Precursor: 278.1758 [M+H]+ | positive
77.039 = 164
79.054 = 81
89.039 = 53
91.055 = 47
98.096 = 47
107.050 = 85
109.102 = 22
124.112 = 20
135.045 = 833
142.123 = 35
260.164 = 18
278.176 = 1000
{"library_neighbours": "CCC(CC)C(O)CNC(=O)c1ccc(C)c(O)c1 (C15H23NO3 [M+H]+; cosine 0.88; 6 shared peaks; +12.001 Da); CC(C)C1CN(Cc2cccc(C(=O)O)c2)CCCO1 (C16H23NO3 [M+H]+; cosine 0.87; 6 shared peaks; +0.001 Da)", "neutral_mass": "277.1678", "formula": "C16H23NO3", "groups": "carboxylic acid, alcohol, tertiary amine, benzene ring, piperidine", "smiles": "CC1CCCN(Cc2cccc(C(=O)O)c2)C1CCO", "instrument": "Bruker timsTOF Pro 2", "collision_energy": "stepped 20/40/60 eV", "ccs": "164.6"}
